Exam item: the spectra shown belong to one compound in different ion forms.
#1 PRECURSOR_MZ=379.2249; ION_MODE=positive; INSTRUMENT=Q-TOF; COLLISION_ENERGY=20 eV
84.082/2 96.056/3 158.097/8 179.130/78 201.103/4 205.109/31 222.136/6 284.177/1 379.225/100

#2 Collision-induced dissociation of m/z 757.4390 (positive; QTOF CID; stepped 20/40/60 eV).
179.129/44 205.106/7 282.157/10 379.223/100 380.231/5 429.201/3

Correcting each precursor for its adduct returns 378.2176 from 379.2249 as [M+H]+; 378.2159 from 757.4390 as [2M+H]+.
- State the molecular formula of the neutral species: C21H26N6O
- Peak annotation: from the [M+H]+ precursor, 222.136 C10H16N5O+, 205.109 C10H13N4O+, 201.103 C12H13N2O+, 179.130 C9H15N4+, 158.097 C11H12N+
- Which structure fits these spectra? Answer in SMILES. Cc1cccc2[nH]cc(CCNC(=O)N3CCC(Nc4cccnn4)CC3)c12
